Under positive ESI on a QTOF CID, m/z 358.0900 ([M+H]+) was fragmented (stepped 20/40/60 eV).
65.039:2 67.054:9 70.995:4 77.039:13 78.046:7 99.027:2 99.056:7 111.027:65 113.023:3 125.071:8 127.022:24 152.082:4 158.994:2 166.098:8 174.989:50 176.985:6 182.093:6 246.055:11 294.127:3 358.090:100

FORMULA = C14H19N3O4S2
PRECURSOR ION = C14H20N3O4S2+
FRAGMENTS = 246.055 C8H12N3O4S+, 174.989 C6H7O2S2+, 111.027 C6H7S+
NAME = 4-[(2,5-dimethylthiophen-3-yl)sulfonyl]-2-(5-ethyl-1,3,4-oxadiazol-2-yl)morpholine
SMILES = CCc1nnc(C2CN(S(=O)(=O)c3cc(C)sc3C)CCO2)o1
